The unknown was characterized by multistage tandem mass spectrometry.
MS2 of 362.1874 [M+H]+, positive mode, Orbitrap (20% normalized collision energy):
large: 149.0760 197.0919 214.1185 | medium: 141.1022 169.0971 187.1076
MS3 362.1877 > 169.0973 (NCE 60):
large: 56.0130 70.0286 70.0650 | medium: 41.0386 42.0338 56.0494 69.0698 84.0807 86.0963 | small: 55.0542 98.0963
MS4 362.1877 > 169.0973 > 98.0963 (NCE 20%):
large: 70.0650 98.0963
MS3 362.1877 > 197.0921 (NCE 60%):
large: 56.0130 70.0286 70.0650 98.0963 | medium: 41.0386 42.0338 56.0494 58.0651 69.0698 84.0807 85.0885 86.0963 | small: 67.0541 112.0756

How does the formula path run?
C19H25FN3O3+ -(C11H12FNO)-> C8H13N2O2+ -(C2HNO2)-> C6H12N+
C19H25FN3O3+ -(C10H12FN)-> C9H13N2O3+
Molecular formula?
C19H24FN3O3
Resolved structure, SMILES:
C1Cc2ccc(F)cc2C(NC(=O)CN2C(=O)NC(CC)(CC)C2=O)C1
